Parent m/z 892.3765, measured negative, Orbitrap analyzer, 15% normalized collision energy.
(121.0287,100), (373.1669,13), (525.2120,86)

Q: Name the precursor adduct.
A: [M+HCOO]-
Q: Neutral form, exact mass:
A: 847.3779
Q: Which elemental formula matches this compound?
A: C46H57NO14
Q: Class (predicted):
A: Lipids and lipid-like molecules > Prenol lipids
Q: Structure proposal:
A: CCCCCC(=O)NC(c1ccccc1)C(O)C(=O)OC1CC2(O)C(OC(=O)c3ccccc3)C3C4(OC(C)=O)COC4CC(O)C3(C)C(=O)C(OC(C)=O)C(=C1C)C2(C)C
Q: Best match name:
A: Taxol C
